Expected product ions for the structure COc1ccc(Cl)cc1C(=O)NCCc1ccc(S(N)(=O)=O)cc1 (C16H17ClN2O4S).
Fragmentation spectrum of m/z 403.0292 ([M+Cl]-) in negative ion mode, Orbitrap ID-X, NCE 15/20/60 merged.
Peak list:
Big peaks (30-100%): 44.9977 170.0008 353.0349 367.0507. Mid-size peaks (5-30%): 41.9981 126.9951.
